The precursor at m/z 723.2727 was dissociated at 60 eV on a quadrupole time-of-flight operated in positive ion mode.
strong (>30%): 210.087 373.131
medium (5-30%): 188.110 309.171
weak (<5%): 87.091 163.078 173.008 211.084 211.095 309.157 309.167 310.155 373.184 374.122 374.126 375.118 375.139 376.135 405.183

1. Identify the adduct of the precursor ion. [2M+Na]+
2. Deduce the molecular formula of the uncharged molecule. C16H22N4O3S
3. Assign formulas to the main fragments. 373.131 C16H22N4NaO3S+
4. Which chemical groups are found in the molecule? aniline nitrogen, sulfonamide, benzene ring
5. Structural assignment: CCc1n[nH]c(-c2ccccc2NS(=O)(=O)CC2CCCCO2)n1
